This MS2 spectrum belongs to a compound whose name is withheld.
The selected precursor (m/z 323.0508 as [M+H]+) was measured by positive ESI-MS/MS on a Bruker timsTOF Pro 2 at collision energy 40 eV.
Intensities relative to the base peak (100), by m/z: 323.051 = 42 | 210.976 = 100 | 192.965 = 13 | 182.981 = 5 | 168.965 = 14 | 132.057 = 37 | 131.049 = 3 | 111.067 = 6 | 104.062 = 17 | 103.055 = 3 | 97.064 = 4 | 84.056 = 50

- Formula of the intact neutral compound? C13H15BrN4O
- Identify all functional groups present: amide; benzene ring; aryl bromide
- Tentative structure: CCc1ccc(Br)cc1C(=O)NCc1cnnn1C
